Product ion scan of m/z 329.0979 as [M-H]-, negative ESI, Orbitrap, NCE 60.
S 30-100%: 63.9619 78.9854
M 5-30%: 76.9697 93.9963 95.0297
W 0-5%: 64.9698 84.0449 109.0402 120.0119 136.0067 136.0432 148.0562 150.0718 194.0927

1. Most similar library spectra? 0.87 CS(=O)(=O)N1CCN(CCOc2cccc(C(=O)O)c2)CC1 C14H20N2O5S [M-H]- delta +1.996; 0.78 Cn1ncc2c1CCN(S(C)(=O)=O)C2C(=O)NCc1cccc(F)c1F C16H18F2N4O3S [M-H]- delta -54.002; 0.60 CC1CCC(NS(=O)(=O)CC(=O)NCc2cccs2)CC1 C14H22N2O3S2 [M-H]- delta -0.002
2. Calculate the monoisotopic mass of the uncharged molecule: 330.1050
3. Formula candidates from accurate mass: C14H19FN2O4S (+0.7 ppm), C15H23O4PS (-0.9 ppm), C7H14ClF3N10 (+2.5 ppm), C17H15F5O (+2.6 ppm), C16H21Cl2FN2 (-4.3 ppm); 37 CHNOPSFCl formulas within 5 ppm
4. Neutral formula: C14H19FN2O4S
5. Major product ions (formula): 78.9854 CH3O2S-; 76.9697 CHO2S-; 63.9619 O2S-
6. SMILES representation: CS(=O)(=O)N1CCCN(C(C(=O)O)c2ccc(F)cc2)CC1
